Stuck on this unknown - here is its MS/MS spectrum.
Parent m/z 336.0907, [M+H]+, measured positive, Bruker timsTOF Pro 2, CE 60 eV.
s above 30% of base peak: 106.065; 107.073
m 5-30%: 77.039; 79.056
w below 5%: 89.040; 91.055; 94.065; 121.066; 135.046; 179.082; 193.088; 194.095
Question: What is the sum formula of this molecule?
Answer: C16H17NO5S
Question: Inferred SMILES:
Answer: c1(C)cccc(NS(=O)(=O)c2cc(CC(=O)O)ccc2OC)c1
